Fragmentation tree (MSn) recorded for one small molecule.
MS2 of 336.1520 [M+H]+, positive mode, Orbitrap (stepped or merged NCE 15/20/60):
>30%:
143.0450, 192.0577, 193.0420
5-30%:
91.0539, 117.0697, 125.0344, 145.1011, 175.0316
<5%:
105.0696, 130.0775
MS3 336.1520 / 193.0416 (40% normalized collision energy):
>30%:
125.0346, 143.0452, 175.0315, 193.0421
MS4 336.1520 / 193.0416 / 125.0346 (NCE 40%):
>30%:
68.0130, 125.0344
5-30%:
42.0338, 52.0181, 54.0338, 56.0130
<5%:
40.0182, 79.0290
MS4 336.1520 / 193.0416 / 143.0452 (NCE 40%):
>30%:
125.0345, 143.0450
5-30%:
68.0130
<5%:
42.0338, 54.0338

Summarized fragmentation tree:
C17H20F2N3O2+, minus C8H14FN gives C9H6FN2O2+, minus C4HF gives C5H5N2O2+
Question: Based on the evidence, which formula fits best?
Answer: C17H19F2N3O2
Question: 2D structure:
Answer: Cn1nc(C(=O)NC2(C)CCCc3ccccc32)cc1OC(F)F
